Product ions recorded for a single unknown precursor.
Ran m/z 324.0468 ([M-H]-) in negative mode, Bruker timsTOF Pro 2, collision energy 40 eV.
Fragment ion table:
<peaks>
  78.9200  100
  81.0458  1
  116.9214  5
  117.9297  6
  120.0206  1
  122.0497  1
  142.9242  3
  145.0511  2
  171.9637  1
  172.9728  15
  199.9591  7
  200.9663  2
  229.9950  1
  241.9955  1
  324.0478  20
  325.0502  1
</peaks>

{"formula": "C12H16BrN5O", "smiles": "CCc1n[nH]c(C(=O)N(C)Cc2nccn2C)c1Br"}
